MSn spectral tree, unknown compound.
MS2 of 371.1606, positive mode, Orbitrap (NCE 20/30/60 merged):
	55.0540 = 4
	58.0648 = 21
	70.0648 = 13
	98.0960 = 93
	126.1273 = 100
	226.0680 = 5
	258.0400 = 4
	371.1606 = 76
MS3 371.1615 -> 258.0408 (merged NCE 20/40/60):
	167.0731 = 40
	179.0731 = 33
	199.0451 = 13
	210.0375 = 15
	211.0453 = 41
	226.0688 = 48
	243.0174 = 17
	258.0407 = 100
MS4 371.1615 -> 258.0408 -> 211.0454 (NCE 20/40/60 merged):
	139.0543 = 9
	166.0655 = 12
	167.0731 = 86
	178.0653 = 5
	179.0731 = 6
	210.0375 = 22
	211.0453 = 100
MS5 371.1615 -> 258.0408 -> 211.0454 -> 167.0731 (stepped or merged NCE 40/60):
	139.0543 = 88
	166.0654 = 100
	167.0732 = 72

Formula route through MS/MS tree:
C21H27N2S2+ -(C7H15N)-> C14H12NS2+ -(CH3S)-> C13H9NS+ -(CS)-> C12H9N+
The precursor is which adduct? [M+H]+. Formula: C21H26N2S2. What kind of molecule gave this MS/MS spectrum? Benzothiazines / Phenothiazines. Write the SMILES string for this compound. CSc1ccc2c(c1)N(CCC1CCCCN1C)c1ccccc1S2. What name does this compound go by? thioridazine.
